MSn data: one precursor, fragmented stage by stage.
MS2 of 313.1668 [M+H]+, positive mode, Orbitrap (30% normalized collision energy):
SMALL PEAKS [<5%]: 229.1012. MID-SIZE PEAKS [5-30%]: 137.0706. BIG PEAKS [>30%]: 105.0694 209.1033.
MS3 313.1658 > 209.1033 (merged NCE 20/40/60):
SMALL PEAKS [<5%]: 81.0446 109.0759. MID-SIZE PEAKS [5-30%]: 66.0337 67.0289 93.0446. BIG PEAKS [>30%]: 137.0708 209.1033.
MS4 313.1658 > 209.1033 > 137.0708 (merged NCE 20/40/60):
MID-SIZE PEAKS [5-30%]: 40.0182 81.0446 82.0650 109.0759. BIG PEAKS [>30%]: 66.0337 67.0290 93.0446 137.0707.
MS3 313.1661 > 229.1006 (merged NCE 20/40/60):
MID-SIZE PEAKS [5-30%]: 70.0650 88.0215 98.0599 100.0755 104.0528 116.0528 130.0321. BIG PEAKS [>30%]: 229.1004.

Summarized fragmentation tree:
C17H21N4O2+ -(C8H8)-> C9H13N4O2+
Formula	C17H20N4O2
Smiles	CC(NC(=O)c1cc(N2CCOCC2)ncn1)c1ccccc1
Name	6-morpholino-N-(1-phenylethyl)pyrimidine-4-carboxamide
